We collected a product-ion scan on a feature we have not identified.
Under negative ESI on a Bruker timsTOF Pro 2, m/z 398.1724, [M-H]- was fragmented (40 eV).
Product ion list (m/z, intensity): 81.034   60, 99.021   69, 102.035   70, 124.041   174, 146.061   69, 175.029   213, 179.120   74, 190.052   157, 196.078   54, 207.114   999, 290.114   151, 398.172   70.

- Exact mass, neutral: 399.1794
- What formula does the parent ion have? C21H24N3O5-
- Give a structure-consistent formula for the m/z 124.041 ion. C6H6NO2-
- For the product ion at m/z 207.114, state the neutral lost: C10H9NO3
- So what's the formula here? C21H25N3O5
- Predicted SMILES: COc1ccccc1C(=O)NCC(=O)N1CCC(NC(=O)c2ccoc2C)CC1
